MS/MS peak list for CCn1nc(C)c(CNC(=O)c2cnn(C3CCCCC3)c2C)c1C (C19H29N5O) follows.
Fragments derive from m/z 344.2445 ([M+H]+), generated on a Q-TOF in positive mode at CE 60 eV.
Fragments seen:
peak_mz;Abund;Annotation
68.050;5;
94.066;2;C6H8N+
97.077;6;C5H9N2+
108.069;3;C6H8N2+
109.040;35;C5H5N2O+
109.077;100;C6H9N2+
125.108;6;C7H13N2+
137.108;41;C8H13N2+
